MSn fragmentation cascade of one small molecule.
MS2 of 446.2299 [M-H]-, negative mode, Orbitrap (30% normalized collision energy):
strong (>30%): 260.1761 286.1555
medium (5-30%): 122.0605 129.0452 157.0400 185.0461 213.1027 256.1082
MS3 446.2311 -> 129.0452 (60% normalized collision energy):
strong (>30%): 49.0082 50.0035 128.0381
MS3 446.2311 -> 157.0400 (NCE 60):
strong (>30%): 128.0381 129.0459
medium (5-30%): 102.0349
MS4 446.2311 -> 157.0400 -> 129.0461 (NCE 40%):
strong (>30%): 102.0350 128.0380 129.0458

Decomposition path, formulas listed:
C24H28N7O2- -(C16H23N5O2)-> C8H5N2-
State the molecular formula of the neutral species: C24H29N7O2
Propose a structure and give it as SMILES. CCCC(NC(=O)Cc1ccc(-n2cnnn2)cc1)C(=O)Nc1cccc(N2CCCC2)c1
